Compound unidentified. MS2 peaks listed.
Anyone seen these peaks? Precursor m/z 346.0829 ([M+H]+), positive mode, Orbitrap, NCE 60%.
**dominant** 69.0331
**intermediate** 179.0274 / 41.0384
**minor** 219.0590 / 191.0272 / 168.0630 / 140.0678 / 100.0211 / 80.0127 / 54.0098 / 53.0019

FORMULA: C14H14F3N3O2S
SMILES: CC(Cn1nc(-c2cccs2)ccc1=O)C(=O)NCC(F)(F)F
